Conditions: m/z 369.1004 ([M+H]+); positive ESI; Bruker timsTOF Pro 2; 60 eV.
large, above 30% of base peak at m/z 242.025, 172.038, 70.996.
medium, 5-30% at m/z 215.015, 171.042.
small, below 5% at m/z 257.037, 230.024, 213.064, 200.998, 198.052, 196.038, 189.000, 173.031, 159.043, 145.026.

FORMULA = C16H15F3N4OS
GROUPS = tertiary amine, benzene ring, thiazole, trifluoromethyl
SMILES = n1oc(C)nc1CN(C)Cc1csc(-c2ccc(C(F)(F)F)cc2)n1
